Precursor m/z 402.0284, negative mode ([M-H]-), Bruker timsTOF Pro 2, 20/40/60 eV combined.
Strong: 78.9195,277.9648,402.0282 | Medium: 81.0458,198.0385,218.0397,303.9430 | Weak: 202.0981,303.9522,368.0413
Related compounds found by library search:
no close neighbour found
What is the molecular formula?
C18H18BrN3OS
Canonical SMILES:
CC(C)(C#N)CNC(=O)c1cccnc1SCc1ccc(Br)cc1
